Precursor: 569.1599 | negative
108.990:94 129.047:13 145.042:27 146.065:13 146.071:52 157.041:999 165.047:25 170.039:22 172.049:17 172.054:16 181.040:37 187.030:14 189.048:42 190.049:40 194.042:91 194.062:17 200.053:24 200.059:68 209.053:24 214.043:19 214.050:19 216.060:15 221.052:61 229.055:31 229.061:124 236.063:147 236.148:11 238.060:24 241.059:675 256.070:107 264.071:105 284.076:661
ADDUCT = [2M-H]-
FORMULA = C11H10F3N5O
SMILES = c1cc(Cc2nnn[nH]2)ccc1NC(=O)CC(F)(F)F
NAME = 3,3,3-trifluoro-N-{4-[(1H-1,2,3,4-tetrazol-5-yl)methyl]phenyl}propanamide
INSTRUMENT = Bruker timsTOF Pro 2
COLLISION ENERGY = 60 eV
CCS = 217.4
